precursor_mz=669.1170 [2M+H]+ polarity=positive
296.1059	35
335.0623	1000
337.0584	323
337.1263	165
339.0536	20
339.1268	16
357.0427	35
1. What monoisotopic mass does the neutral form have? 334.0543
2. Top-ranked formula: C16H15ClN2O2S
3. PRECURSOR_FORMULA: C32H31Cl2N4O4S2+
4. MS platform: Bruker timsTOF Pro 2
5. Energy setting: 20 eV
6. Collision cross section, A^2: 238.4
